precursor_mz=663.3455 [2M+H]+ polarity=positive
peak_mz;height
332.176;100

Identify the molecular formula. C21H21N3O
Instrument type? Bruker timsTOF Pro 2
Energy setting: 20 eV
Collision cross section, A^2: 257.9
